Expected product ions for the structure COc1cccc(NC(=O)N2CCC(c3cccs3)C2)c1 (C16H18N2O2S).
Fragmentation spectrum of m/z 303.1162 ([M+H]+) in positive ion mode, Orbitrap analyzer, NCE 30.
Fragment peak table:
STRONG, over 30%: 154.068 [C8H12NS+]
MEDIUM, 5 to 30%: 137.042 [C8H9S+], 180.048 [C9H10NOS+], 303.116 [C16H19N2O2S+]
WEAK, up to 5%: 44.049 [C2H6N+], 62.018, 125.041 [C7H9S+], 150.055 [C8H8NO2+]
